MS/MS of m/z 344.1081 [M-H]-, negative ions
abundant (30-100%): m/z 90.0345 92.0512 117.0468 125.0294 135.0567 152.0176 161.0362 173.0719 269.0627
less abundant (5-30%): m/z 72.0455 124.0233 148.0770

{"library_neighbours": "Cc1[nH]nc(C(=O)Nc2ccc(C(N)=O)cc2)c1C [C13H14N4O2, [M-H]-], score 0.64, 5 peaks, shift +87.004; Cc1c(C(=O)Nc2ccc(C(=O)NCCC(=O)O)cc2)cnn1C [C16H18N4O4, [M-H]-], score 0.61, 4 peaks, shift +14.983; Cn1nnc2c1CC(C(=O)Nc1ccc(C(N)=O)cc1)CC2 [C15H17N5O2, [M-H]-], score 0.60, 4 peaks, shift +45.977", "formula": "C17H19N3O3S", "groups": "amide; benzene ring; thiophene", "smiles": "O=C(Nc1sc(C)c(C)c1C(N)=O)c1cccc(NC(=O)CC)c1", "instrument": "Bruker timsTOF Pro 2", "collision_energy": "60 eV", "ccs": "188.4"}
